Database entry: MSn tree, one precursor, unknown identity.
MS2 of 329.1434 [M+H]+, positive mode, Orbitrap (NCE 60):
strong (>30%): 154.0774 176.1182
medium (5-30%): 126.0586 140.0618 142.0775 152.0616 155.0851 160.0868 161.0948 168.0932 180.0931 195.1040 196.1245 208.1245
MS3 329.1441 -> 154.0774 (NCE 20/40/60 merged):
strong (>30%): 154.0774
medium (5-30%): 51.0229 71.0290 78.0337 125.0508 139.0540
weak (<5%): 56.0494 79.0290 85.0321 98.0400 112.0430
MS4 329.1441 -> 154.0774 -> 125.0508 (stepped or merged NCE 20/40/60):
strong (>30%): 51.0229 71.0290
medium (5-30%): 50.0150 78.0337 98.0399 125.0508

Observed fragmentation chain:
C14H22FN4O2S+ -(C7H13NO2S)-> C7H9FN3+ -(CH3N)-> C6H6FN2+
Formula: C14H21FN4O2S
Smiles: CCc1ncnc(N2CCC(NS(=O)(=O)C3CC3)CC2)c1F
